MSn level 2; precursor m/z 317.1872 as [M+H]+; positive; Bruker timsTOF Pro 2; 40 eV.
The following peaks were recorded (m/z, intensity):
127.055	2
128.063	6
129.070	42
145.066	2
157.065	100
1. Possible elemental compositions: C13H27F3N2OS (+1.0 ppm), C18H24N2O3 (+3.9 ppm), C16H26F2N2S (+4.6 ppm), C13H22F2N6O (-7.6 ppm), C15H26ClFN4 (-9.7 ppm); 26 CHNOPSFCl formulas within 10 ppm
2. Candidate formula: C18H24N2O3
3. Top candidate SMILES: CC(O)CNC(=O)NCc1c(OC(C)C)ccc2ccccc12
